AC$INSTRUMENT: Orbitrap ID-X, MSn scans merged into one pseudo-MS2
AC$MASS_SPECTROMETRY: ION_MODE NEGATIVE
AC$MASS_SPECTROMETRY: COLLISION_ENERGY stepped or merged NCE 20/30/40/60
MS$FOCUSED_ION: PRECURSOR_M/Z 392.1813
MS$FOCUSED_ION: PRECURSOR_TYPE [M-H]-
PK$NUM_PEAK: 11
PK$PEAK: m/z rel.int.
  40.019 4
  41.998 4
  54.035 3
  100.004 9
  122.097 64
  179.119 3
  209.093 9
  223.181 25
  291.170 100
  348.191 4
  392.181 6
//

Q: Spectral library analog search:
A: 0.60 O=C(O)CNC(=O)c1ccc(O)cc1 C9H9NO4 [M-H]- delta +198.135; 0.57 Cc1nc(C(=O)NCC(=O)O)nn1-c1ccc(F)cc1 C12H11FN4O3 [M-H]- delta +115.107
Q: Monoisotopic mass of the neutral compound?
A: 393.1900
Q: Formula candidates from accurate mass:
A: C12H24FN9O5 (+0.3 ppm), C19H27N3O6 (-3.6 ppm), C13H25F2N9OS (+3.8 ppm); 42 CHNOPSFCl formulas within 5 ppm
Q: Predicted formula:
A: C19H27N3O6
Q: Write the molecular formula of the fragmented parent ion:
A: C19H26N3O6-
Q: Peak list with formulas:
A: 291.170 C16H23N2O3-; 223.181 C13H23N2O-; 122.097 C8H12N-
Q: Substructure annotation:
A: carboxylic acid, amide, imide, urea
Q: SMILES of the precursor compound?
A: C1CCC(N2C(=O)C(C(=O)NCC(=O)O)C(=O)N(C3CCCCC3)C2=O)CC1
Q: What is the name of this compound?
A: Daprodustat
